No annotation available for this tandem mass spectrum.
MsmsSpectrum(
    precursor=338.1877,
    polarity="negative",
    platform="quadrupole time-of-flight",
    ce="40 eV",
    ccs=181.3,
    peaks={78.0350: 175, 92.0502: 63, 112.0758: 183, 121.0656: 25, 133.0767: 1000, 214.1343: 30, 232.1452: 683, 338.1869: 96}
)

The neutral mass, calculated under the [M-H]- assumption, is 338.1877 + 1.0073 = 339.1950 Da.
10 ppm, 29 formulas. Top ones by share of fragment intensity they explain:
C20H25N3O2 +0.9 ppm, 100%
C13H25N9S -1.1 ppm, 100%
C15H26ClN7 +3.4 ppm, 100%
C16H21N9 +8.8 ppm, 100%
The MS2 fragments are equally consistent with C20H25N3O2 and with C16H21N9; C20H25N3O2 is the formula (+0.9 ppm, RDBE 10).
Subformula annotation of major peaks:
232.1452 C13H18N3O-, loss of C7H6O
133.0767 C8H9N2-, loss of C12H15NO2
112.0758 C6H10NO-, loss of C14H14N2O
92.0502 C6H6N-, loss of C14H18N2O2
78.0350 C5H4N-, loss of C15H20N2O2
The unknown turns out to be 3-(4-hydroxyphenyl)-N-{1-[(pyridin-4-yl)methyl]piperidin-4-yl}propanamide; its formula is C20H25N3O2 and its SMILES is O=C(CCc1ccc(O)cc1)NC1CCN(Cc2ccncc2)CC1.
